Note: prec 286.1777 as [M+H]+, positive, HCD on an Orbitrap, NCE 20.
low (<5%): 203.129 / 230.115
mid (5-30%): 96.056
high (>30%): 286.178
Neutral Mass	285.1702
Formula	C14H19N7
Fragments	203.129 C11H15N4+; 96.056 C4H6N3+
Groups	pyrazole
Smiles	Cn1ncc(CNc2nccn3nc(C(C)(C)C)cc23)n1
